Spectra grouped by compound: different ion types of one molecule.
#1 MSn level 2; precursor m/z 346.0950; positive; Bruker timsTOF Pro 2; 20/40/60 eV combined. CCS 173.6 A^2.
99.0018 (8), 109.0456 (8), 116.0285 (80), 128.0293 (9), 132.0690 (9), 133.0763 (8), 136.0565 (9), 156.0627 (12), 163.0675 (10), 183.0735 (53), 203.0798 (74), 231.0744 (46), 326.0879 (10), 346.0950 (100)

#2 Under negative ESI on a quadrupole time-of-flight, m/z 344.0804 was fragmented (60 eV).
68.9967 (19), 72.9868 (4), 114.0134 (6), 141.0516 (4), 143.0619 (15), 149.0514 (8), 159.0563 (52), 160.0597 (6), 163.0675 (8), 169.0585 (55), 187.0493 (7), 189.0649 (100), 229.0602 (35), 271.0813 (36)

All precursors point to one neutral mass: 345.0877 from 346.0950 as [M+H]+; 345.0877 from 344.0804 as [M-H]-.
formula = C13H14F3N5OS
fragments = from the [M-H]- precursor, 229.0602 C10H8F3N2O-; 189.0649 C8H8F3N2-; 169.0585 C8H7F2N2-; 159.0563 C9H7N2O-; 68.9967 CF3-
name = N-(5-methyl-1,3,4-thiadiazol-2-yl)-2-[3-(trifluoromethyl)-4,5,6,7-tetrahydro-1H-indazol-1-yl]acetamide
smiles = Cc1nnc(NC(=O)Cn2nc(C(F)(F)F)c3c2CCCC3)s1
